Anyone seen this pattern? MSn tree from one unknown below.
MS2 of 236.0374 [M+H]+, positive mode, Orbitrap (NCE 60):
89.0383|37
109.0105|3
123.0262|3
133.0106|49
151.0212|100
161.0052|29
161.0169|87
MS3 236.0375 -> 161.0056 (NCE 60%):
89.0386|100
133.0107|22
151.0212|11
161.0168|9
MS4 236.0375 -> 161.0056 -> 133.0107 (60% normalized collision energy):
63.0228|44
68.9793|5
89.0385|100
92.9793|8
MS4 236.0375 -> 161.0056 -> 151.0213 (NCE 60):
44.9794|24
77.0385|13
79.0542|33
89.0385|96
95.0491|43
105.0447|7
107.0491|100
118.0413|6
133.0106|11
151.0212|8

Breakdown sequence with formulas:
C11H10NO3S+ -(C2H5NO2)-> C9H5OS+ -(CO)-> C8H5S+
formula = C11H9NO3S
smiles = O=C(O)CNC(=O)c1ccc2sccc2c1
